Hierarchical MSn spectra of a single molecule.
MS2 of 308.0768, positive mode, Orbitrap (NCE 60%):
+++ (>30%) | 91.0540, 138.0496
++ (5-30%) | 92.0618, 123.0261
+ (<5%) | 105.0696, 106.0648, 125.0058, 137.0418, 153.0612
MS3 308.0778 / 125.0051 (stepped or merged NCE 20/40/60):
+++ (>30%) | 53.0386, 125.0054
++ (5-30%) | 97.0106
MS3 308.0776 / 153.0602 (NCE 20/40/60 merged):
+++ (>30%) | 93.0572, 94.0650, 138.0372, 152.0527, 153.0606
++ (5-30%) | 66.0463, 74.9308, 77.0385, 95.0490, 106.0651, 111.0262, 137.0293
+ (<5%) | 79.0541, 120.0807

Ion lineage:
C15H18NO2S2+, minus C9H13NOS gives C6H5OS+
C15H18NO2S2+, minus C7H7O2S gives C8H11NS+
Question: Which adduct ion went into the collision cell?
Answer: [M+H]+
Question: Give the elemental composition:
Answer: C15H17NO2S2
Question: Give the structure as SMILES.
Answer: Cc1ccc(S(C)=NS(=O)(=O)c2ccc(C)cc2)cc1
